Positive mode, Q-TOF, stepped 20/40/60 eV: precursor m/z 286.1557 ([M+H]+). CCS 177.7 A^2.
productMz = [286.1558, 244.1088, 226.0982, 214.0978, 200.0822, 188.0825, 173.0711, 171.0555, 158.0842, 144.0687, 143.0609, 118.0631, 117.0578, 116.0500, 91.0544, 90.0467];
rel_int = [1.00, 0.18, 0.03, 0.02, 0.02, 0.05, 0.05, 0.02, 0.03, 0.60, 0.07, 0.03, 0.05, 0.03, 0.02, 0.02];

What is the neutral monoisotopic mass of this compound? 285.1477
Formula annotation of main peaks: 244.1088 C13H14N3O2+; 188.0825 C10H10N3O+; 173.0711 C10H9N2O+; 144.0687 C9H8N2+; 143.0609 C9H7N2+; 117.0578 C8H7N+; 116.0500 C8H6N+
Deduce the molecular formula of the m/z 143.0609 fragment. C9H7N2+
Interpret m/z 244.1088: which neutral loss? C3H6
State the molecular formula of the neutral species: C16H19N3O2
What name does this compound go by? 4-[4-(1H-imidazol-1-yl)benzoyl]-3,5-dimethylmorpholine
Annotated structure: CC1COCC(C)N1C(=O)c1ccc(-n2ccnc2)cc1
